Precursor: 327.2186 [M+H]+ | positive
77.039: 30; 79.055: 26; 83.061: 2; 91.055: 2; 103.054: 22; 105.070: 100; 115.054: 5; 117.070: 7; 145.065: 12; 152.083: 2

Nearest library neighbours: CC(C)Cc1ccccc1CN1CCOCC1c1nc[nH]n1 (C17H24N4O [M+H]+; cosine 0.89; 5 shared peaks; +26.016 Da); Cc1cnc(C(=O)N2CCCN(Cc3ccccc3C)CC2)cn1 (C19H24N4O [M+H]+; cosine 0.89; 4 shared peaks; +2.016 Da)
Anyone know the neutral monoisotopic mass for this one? 326.2107
Formula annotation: C19H26N4O
Annotate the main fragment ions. 105.070 C8H9+, 79.055 C6H7+, 77.039 C6H5+
Structure, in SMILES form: Cc1ccc(CN(CC(=O)Nc2c(C)nn(C)c2C)C2CC2)cc1
Instrument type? Bruker timsTOF Pro 2
Energy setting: 60 eV
Collision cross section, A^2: 179.7
